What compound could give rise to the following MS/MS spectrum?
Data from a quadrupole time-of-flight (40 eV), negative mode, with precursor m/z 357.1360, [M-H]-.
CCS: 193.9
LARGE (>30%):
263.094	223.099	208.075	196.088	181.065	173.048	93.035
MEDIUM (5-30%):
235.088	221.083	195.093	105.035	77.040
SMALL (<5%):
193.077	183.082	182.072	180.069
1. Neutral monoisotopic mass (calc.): 358.1430
2. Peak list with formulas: 263.094 C15H11N4O-, 223.099 C13H11N4-, 221.083 C13H9N4-, 208.075 C14H10NO-, 181.065 C13H9O-, 173.048 C8H5N4O-, 105.035 C7H5O-, 93.035 C6H5O-
3. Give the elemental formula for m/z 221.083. C13H9N4-
4. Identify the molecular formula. C21H18N4O2
5. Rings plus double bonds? 15
6. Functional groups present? amide; benzene ring; pyridine; pyrazole
7. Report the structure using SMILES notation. Cc1n[nH]c2ncc(NC(=O)C(Oc3ccccc3)c3ccccc3)cc12
